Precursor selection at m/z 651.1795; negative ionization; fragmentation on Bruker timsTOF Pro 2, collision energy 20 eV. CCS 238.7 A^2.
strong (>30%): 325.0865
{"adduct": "[2M-H]-", "formula": "C14H18N2O5S"}
